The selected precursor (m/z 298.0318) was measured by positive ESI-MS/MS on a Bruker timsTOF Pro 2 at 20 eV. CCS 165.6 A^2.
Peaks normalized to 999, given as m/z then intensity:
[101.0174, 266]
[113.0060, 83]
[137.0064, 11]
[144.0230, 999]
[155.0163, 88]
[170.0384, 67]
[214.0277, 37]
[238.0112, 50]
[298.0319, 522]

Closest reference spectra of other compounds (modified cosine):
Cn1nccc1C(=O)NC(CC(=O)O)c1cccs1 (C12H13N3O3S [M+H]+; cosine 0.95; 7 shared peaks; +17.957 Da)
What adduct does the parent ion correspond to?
[M+H]+
Molecular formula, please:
C11H11N3O3S2
Which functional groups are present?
carboxylic acid, amide, thiophene
Structure, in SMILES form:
Cc1nnsc1C(=O)NC(CC(=O)O)c1cccs1
